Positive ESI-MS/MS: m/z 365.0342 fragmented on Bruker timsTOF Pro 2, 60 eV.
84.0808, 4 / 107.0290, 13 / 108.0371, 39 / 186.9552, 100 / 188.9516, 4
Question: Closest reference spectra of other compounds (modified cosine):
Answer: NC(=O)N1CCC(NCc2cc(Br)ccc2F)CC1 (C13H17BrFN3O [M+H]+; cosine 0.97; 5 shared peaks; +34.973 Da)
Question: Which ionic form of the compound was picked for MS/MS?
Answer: [M+H]+
Question: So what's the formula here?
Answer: C13H18BrFN2O2S
Question: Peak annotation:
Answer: 186.9552 C7H5BrF+; 108.0371 C7H5F+; 107.0290 C7H4F+
Question: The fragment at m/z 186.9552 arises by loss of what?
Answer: C6H14N2O2S
Question: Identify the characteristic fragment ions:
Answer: 84.0808 = tetrahydropyridinium (piperidine type)
Question: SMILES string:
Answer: CS(=O)(=O)N1CCC(NCc2ccc(F)c(Br)c2)CC1
Question: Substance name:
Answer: N-[(3-bromo-4-fluorophenyl)methyl]-1-methanesulfonylpiperidin-4-amine
